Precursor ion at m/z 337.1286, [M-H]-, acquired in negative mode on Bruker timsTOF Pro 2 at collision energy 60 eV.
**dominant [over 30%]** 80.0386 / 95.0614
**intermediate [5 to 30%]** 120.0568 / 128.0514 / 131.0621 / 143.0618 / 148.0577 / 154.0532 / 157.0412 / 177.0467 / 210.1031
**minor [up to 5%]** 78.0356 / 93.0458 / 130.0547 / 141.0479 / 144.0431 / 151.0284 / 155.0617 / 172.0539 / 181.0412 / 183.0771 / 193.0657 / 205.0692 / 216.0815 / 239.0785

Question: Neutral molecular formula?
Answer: C16H17F3N4O
Question: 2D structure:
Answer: CCc1cc(C(=O)Nc2cccc3c2CN(CC(F)(F)F)C3)[nH]n1
Question: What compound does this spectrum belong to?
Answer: 3-ethyl-N-[2-(2,2,2-trifluoroethyl)-2,3-dihydro-1H-isoindol-4-yl]-1H-pyrazole-5-carboxamide
